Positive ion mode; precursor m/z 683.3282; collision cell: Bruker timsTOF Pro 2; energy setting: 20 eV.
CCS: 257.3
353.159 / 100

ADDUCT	[2M+Na]+
FORMULA	C17H22N4O3
PRECURSOR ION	C34H44N8NaO6+
FRAGMENTS	353.159 C17H22N4NaO3+
